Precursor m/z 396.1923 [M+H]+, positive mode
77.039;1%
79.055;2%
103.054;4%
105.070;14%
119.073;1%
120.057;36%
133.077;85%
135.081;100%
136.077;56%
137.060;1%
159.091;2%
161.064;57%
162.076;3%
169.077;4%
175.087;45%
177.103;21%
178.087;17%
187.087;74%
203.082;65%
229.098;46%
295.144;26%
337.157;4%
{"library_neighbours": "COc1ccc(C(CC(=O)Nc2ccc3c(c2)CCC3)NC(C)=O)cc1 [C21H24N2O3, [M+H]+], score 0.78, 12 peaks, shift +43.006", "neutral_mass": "395.1845", "candidate_formulas": "C16H31Cl2N5O2 (-1.2 ppm), C22H25N3O4 (+1.3 ppm), C10H25F4N9OS (+2.9 ppm), C11H26F4N7O2P (+7.2 ppm); 81 CHNOPSFCl formulas within 10 ppm", "formula": "C22H25N3O4", "precursor_ion": "C22H26N3O4+", "fragments": "187.087 C11H11N2O+; 135.081 C9H11O+; 133.077 C8H9N2+", "smiles": "COc1ccc(C(CC(=O)Nc2ccc3c(c2)CCN3C(C)=O)NC(C)=O)cc1", "instrument": "Bruker timsTOF Pro 2", "collision_energy": "40 eV", "ccs": "198.1"}
